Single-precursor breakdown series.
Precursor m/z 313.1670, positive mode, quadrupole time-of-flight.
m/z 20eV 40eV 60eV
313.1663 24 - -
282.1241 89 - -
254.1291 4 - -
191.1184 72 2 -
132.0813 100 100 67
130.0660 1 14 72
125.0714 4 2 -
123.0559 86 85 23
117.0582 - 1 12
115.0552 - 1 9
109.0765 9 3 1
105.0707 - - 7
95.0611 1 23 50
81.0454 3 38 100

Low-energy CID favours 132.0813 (C9H10N+), whereas high-energy CID favours 81.0454 (C4H5N2+).
adduct	[M+H]+
formula	C17H20N4O2
smiles	[nH]1cnc(CCC(=O)N2Cc3ccccc3CC2C(=O)NC)c1
